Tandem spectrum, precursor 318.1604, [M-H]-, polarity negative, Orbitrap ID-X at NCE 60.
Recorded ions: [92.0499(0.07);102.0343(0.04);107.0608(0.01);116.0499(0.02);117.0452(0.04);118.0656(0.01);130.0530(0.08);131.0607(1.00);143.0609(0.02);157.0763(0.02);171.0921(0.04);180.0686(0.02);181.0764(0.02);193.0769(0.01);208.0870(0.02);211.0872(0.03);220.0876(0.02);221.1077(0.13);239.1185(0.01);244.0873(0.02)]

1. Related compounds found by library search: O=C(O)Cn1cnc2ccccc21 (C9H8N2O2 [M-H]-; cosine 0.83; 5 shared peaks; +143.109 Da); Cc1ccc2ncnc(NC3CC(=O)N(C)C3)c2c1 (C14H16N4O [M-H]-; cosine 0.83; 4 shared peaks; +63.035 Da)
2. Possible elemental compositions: C10H19F2N9O (-1.2 ppm), C20H21N3O (-2.5 ppm), C12H23ClFN7 (-3.4 ppm); 11 CHNOPSFCl formulas within 5 ppm
3. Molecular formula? C20H21N3O
4. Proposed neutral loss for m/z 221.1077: C5H7NO
5. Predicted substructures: ketone, aniline nitrogen, benzene ring, pyridine
6. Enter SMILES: n1ccccc1C1Nc2ccccc2NC2=C1C(=O)CC(C)(C)C2
